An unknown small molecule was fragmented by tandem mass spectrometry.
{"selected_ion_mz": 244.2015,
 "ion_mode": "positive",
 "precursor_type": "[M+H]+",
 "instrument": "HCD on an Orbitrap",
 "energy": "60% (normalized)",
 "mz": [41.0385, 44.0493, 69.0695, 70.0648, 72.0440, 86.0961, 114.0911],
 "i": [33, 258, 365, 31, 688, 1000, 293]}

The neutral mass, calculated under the [M+H]+ assumption, is 244.2015 - 1.0073 = 243.1942 Da.
One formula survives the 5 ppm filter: C12H25N3O2, -1.9 ppm off, RDBE 2.
How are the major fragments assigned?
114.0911 C6H12NO+, loss of C6H14N2O
86.0961 C5H12N+, loss of C7H14N2O2; leucine/isoleucine immonium
72.0440 C3H6NO+, loss of C9H20N2O
70.0648 C4H8N+, loss of C8H18N2O2
69.0695 C5H9+, loss of C7H17N3O2
44.0493 C2H6N+, loss of C10H20N2O2
41.0385 C3H5+, loss of C9H21N3O2
For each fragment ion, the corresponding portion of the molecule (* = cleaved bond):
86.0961 *C(N)C(C)CC
72.0440 *CCNC(*)=O
69.0695 *C(*)C(C)CC
Everything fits CCC(C)C(N)C(=O)NCCN1CCOCC1, a C12H25N3O2 molecule.
Stereochemistry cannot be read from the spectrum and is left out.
